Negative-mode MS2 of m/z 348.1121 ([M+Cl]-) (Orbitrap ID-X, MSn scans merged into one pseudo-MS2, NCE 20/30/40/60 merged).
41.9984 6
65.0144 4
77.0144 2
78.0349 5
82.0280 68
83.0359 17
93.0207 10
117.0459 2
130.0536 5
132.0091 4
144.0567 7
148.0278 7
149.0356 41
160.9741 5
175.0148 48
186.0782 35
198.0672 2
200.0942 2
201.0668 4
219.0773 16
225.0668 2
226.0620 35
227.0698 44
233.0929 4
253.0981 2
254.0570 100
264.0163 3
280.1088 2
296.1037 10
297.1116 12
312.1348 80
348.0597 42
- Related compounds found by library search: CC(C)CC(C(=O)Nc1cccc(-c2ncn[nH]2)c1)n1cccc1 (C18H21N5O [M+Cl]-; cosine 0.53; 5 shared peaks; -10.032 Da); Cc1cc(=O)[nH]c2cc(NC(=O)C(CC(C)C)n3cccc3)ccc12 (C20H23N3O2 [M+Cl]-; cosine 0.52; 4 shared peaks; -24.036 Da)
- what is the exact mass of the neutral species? 313.1426
- Proposed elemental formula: C17H19N3O3
- Main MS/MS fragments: 312.1348 C17H18N3O3-, 297.1116 C16H15N3O3-, 296.1037 C16H14N3O3-, 254.0570 C13H8N3O3-, 226.0620 C12H8N3O2-, 219.0773 C11H11N2O3-, 78.0349 C5H4N-, 41.9984 CNO-
- Rings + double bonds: 10
- What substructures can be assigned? amide; methoxy; benzene ring; pyridine
- What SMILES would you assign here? COc1cc(NC(=O)c2cccnc2)ccc1NC(=O)C(C)C
- Identified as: N-[4-(isobutyrylamino)-3-methoxyphenyl]nicotinamide
